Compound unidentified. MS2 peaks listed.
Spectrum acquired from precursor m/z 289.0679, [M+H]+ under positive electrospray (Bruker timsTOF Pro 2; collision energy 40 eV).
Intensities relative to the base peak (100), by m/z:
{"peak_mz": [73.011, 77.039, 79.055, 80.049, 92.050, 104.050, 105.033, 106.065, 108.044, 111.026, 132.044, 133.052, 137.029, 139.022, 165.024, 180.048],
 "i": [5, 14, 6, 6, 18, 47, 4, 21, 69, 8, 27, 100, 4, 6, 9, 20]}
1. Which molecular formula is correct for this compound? C11H16N2O3S2
2. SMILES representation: CSCC(=O)Nc1ccc(S(=O)(=O)N(C)C)cc1
